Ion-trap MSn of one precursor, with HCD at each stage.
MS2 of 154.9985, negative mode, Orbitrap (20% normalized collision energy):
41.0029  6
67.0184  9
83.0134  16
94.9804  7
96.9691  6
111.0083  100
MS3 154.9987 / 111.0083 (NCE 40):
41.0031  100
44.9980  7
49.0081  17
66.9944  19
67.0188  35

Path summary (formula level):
C6H3O5-, minus CO2 gives C5H3O3-
{"adduct": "[M-H]-", "formula": "C6H4O5", "smiles": "OC(=O)c1ccc(C(=O)O)o1", "name": "2,5-Furandicarboxylic acid"}
